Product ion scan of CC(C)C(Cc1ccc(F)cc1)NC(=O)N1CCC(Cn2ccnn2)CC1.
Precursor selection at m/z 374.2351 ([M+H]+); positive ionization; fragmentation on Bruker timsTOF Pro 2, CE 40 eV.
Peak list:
69.0697 (24), 79.0539 (24), 81.0698 (42), 96.0806 (50), 97.0397 (240), 98.0965 (999), 109.0446 (123), 123.0575 (22), 124.0760 (29), 165.1026 (142), 167.1295 (128), 193.1083 (74)
